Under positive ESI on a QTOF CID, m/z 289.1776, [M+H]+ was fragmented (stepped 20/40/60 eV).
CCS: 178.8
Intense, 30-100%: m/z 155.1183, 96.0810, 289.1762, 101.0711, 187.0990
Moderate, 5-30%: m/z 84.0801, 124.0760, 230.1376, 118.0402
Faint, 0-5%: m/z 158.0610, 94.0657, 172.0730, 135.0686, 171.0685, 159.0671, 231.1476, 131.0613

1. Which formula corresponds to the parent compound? C14H20N6O
2. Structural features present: amide, tertiary amine, aniline nitrogen, nitrile, pyridine, piperidine
3. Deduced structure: c1(N)nc(NC2CCN(CC(=O)NC)CC2)ccc1C#N
4. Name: 2-{4-[(6-amino-5-cyanopyridin-2-yl)amino]piperidin-1-yl}-N-methylacetamide
